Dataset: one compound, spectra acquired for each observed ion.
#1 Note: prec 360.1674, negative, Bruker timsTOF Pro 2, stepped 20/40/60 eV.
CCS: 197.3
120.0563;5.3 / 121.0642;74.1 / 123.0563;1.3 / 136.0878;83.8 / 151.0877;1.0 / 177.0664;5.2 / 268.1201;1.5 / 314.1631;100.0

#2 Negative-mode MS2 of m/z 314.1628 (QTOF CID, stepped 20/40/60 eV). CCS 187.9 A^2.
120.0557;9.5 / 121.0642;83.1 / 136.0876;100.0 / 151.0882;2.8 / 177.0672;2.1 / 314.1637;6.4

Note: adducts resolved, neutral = 315.1692 from 360.1674 as [M+HCOO]-, 315.1701 from 314.1628 as [M-H]-.
formula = C16H21N5O2
fragments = from the [M-H]- precursor, 136.0876 C7H10N3-; 121.0642 C8H9O-; 120.0557 C6H6N3-
smiles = C(C)Oc1ncccc1CNC(=O)Nc1ccc(N(C)C)nc1
